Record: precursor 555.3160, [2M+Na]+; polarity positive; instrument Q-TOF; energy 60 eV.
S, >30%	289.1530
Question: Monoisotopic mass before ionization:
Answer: 266.1630
Question: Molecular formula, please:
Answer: C14H22N2O3
